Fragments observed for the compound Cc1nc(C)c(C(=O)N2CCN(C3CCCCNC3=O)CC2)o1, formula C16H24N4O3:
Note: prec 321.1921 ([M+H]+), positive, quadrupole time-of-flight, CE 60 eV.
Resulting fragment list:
68.050 13 C4H6N+
83.061 5 C4H7N2+
84.081 71 C5H10N+
96.045 100 C5H6NO+
97.077 26 C5H9N2+
124.040 30 C6H6NO2+
167.082 7 C8H11N2O2+
193.098 14 C10H13N2O2+
